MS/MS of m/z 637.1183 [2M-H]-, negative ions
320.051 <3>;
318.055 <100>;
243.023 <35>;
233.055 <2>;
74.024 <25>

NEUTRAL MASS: 319.0627
FORMULA: C14H13N3O4S
FRAGMENTS: 318.055 C14H12N3O4S-, 74.024 C2H4NO2-
GROUPS: carboxylic acid; amide; benzene ring; thiazole
SMILES: O=C(O)CNC(=O)Cc1ccc(NC(=O)c2cscn2)cc1
INSTRUMENT: Bruker timsTOF Pro 2
COLLISION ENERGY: 40 eV
CCS: 254.2
